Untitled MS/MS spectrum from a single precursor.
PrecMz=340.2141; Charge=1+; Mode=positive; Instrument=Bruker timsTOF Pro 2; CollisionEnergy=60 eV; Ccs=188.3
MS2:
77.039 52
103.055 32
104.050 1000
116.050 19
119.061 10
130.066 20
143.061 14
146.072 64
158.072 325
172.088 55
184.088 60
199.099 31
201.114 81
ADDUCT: [M+H]+
FORMULA: C19H25N5O
SMILES: CC1(CNC(=O)N2CCn3c(nnc3-c3ccccc3)C2)CCCC1
